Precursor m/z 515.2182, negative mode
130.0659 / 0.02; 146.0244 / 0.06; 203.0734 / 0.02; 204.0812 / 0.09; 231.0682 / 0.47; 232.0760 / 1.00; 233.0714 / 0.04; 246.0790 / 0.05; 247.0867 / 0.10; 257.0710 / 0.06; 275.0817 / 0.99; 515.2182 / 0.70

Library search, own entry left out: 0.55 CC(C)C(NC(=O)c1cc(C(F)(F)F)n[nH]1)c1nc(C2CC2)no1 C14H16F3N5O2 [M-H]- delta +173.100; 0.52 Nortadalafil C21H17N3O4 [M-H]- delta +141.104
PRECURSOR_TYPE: [M-H]-
Monoisotopic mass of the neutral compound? 516.2274
Elemental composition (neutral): C31H28N6O2
What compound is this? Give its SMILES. Cn1cnc(Cn2ccc3ccc(CNCc4[nH]c5ccccc5c4C4NC(=O)c5ccc(O)cc54)cc32)c1
MS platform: Orbitrap ID-X
Collision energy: NCE 20/30/60 merged
